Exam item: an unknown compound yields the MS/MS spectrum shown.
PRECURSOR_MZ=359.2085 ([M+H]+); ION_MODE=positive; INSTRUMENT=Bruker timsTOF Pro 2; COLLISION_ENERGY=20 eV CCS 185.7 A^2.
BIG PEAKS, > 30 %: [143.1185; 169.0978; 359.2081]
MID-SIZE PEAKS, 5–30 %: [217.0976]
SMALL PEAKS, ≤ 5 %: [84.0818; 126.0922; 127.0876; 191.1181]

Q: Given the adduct [M+H]+, what is the neutral mass? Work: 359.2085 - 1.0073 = 358.2012 Da.
44 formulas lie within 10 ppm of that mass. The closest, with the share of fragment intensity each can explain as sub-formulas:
C12H26N10OS +0.1 ppm, 100%
C19H26N4O3 +2.0 ppm, 100%
C14H27ClN8O +4.4 ppm, 100%
C14H24F2N8O -8.1 ppm, 100%
Tied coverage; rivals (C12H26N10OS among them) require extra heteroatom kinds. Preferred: C19H26N4O3, +2.0 ppm, RDBE 9.
Fragment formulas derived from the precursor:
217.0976 C12H13N2O2+, loss of C7H14N2O
191.1181 C11H15N2O+, loss of C8H12N2O2
169.0978 C8H13N2O2+, loss of C11H14N2O
143.1185 C7H15N2O+, loss of C12H12N2O2
84.0818 C5H10N+, loss of C14H17N3O3; tetrahydropyridinium (piperidine type)
Substructure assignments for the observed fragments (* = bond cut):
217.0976 *C(=O)NC1CC(C)N(c2ccccc2)C1=O
191.1181 *NC1CC(C)N(c2ccccc2)C1=O
169.0978 *C(=O)N1CCCC(NC(C)=O)C1
143.1185 *N1CCCC(NC(C)=O)C1
We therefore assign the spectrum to CC(=O)NC1CCCN(C(=O)NC2CC(C)N(c3ccccc3)C2=O)C1, a compound of formula C19H26N4O3.
